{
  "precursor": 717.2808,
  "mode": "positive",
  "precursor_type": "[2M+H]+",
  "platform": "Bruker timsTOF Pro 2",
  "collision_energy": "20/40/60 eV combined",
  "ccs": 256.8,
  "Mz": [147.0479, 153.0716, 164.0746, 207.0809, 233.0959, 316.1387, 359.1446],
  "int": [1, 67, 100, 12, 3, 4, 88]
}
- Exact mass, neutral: 358.1363
- Formula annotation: C16H23FN2O4S
- Which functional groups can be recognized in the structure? sulfone; methoxy; urea; benzene ring; aryl fluoride
- Common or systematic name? 3-[1-(2-fluoro-6-methoxyphenyl)ethyl]-1-(6-methyl-1,1-dioxo-1lambda6-thian-3-yl)urea
- Elucidated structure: COc1cccc(F)c1C(C)NC(=O)NC1CCC(C)S(=O)(=O)C1
